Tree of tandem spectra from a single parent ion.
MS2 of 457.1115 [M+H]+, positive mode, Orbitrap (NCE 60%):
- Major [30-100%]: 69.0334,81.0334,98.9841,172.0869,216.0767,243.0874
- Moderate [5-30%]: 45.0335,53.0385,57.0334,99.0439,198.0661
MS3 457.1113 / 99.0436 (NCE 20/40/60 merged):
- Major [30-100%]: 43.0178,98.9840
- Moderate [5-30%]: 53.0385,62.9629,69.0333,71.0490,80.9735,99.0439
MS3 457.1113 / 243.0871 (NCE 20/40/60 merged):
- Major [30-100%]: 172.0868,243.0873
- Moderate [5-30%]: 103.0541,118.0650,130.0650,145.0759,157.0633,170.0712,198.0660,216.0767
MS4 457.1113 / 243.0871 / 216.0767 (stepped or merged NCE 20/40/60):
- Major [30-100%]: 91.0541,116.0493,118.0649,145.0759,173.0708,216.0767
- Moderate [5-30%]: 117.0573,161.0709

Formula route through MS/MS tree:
C17H22N4O9P+, minus C12H15N4O7P gives C5H7O2+
C17H22N4O9P+, minus C5H11O7P gives C12H11N4O2+, minus CHN gives C11H10N3O2+
Neutral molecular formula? C17H21N4O9P. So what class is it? Nucleosides, nucleotides, and analogues / Flavin nucleotides. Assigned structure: OC(C(O)COP(=O)(O)O)C(O)Cn1c2nc(=O)[nH]c(=O)c-2nc2cc(C)c(C)cc21. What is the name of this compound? flavin mononucleotide. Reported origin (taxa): Homo sapiens.
